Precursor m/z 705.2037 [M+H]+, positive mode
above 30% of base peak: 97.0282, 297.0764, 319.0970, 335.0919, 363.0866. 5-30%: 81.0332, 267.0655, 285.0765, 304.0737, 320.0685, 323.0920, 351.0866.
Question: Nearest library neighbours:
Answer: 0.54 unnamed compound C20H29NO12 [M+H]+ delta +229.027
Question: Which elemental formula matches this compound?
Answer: C33H36O17
Question: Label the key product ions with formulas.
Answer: 363.0866 C21H15O6+; 335.0919 C20H15O5+; 297.0764 C17H13O5+; 267.0655 C16H11O4+; 97.0282 C5H5O2+
Question: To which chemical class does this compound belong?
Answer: Flavonoids / Flavonoid glycosides
Question: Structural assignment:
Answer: COc1c(C2OCC(OC(C)=O)C(OC(C)=O)C2OC(C)=O)c(O)cc2oc(-c3ccc(OC4OC(CO)C(O)C(O)C4O)cc3)cc(=O)c12
Question: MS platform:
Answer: Orbitrap ID-X
Question: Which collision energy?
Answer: NCE 60%
